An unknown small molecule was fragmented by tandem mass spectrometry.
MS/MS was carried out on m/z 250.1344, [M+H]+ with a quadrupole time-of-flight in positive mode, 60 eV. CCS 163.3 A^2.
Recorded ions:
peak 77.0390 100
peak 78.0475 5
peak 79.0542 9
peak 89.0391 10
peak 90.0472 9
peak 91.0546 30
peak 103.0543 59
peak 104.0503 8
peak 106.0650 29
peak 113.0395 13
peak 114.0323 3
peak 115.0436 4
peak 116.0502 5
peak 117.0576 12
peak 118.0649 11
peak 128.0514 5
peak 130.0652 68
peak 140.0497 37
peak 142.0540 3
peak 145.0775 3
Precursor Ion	C16H16N3+
Fragments	140.0497 C10H6N+, 106.0650 C7H8N+, 91.0546 C7H7+, 89.0391 C7H5+, 77.0390 C6H5+
Formula	C16H15N3
Rdbe	11
Smiles	c1ccc(NCc2c[nH]nc2-c2ccccc2)cc1
